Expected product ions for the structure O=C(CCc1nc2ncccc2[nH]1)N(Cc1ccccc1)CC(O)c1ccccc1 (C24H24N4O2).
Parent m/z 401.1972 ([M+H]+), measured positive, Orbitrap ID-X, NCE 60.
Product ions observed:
strong [30-100%] | 174.066 [C9H8N3O+] / 146.071 [C8H8N3+] / 132.055 [C7H6N3+] / 91.054 [C7H7+]
